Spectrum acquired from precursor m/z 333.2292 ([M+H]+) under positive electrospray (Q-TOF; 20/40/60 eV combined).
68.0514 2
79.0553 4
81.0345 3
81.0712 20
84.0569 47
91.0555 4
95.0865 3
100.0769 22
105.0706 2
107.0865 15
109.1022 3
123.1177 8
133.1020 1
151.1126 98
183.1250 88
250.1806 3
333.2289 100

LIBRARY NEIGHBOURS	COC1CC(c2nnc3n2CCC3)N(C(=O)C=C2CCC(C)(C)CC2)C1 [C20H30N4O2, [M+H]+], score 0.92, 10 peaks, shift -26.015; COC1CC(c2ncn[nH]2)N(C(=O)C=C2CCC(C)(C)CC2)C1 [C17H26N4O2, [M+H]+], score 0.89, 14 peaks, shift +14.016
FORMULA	C18H28N4O2
SMILES	COC1CC(c2nncn2C)N(C(=O)C=C2CCC(C)(C)CC2)C1
